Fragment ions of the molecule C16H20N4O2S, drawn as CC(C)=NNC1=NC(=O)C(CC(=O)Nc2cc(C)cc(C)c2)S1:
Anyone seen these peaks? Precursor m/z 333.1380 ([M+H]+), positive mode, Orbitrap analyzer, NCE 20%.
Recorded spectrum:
<mz_values>212.049 132.059 333.138 202.086 184.054 58.065 115.032</mz_values>
<intensity_values>1000 257 121 62 43 42 42</intensity_values>
